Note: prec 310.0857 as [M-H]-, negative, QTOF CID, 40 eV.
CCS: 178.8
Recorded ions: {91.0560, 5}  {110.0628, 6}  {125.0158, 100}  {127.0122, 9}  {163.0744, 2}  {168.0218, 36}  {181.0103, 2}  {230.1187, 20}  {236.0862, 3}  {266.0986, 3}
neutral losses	CO2 (carbon dioxide) to 266.0986
formula	C15H18ClNO4
smiles	Cc1cc(C(=O)NC(C(=O)O)C2CCOCC2)ccc1Cl
